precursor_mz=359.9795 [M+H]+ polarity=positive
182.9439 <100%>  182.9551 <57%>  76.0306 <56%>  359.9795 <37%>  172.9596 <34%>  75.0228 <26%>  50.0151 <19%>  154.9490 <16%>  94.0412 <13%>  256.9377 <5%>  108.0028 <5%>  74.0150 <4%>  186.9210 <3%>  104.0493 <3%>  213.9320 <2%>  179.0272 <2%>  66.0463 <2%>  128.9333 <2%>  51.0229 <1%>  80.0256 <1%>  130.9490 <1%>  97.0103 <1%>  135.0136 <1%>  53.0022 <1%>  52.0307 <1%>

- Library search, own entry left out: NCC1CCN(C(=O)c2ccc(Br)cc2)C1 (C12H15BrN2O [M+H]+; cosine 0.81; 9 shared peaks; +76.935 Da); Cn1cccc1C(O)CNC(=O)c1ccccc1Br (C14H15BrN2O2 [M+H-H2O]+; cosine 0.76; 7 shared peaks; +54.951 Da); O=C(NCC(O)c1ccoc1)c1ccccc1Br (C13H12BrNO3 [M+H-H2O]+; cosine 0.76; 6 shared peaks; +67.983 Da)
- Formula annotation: C15H10BrN3OS
- Connectivity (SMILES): O=C(Nc1nc(-c2ccccc2)ns1)c1cccc(Br)c1
- Which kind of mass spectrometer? Orbitrap ID-X, MSn scans merged into one pseudo-MS2
- Which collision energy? NCE 20/40/45/60 merged
